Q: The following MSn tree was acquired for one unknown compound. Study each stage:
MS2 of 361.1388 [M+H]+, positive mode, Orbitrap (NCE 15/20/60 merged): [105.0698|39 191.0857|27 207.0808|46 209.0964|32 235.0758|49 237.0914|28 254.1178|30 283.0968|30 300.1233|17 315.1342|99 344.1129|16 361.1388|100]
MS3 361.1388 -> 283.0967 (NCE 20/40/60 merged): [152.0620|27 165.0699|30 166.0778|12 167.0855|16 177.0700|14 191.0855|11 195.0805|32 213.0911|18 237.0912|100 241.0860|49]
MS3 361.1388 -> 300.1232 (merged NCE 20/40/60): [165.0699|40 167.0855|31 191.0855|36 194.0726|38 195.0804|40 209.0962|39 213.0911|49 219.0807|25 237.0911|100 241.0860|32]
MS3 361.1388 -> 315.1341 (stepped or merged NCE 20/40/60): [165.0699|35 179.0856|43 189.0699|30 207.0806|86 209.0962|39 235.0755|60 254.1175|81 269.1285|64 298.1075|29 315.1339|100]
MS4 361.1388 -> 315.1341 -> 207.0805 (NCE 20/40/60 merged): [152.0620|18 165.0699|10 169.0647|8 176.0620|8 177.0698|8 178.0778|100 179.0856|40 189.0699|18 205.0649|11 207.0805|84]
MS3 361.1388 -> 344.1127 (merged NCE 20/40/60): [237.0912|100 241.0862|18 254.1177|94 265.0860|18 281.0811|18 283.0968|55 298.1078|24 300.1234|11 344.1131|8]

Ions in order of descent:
C18H21N2O6+ -(CH6N2O2)-> C17H15O4+
C18H21N2O6+ -(CH3NO2)-> C17H18NO4+
C18H21N2O6+ -(CH2O2)-> C17H19N2O4+
C18H21N2O6+ -(H3N)-> C18H18NO6+
1. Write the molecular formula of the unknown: C18H20N2O6
2. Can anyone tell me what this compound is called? L,L-dityrosine
3. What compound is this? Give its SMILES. NC(Cc1ccc(O)c(-c2cc(CC(N)C(=O)O)ccc2O)c1)C(=O)O
